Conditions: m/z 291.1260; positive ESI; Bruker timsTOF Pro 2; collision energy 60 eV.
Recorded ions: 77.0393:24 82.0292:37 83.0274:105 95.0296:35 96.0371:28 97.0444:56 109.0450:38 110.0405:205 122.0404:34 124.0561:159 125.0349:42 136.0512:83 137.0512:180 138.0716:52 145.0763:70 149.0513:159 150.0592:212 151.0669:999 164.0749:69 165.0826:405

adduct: [M+H]+
formula: C14H15FN4O2
smiles: Cc1nnc(CC(=O)N2CCN(C)c3cc(F)ccc32)o1
name: 1-(6-fluoro-4-methyl-1,2,3,4-tetrahydroquinoxalin-1-yl)-2-(5-methyl-1,3,4-oxadiazol-2-yl)ethan-1-one
